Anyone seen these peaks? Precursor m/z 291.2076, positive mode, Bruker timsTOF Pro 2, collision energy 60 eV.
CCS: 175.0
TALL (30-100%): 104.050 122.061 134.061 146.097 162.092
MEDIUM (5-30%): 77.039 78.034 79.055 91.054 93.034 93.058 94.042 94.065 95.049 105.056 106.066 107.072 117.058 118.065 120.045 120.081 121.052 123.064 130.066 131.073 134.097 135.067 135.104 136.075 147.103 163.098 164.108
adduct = [M+H]+
formula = C17H26N2O2
precursor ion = C17H27N2O2+
fragments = 134.061 C8H8NO+; 122.061 C7H8NO+; 104.050 C7H6N+
diagnostic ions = 77.039 = phenyl
groups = amide; aniline nitrogen; benzene ring; pyrrolidine
smiles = CCC(C)(C)NC(=O)COc1cccc(N2CCCC2)c1
name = N-(2-methylbutan-2-yl)-2-[3-(pyrrolidin-1-yl)phenoxy]acetamide
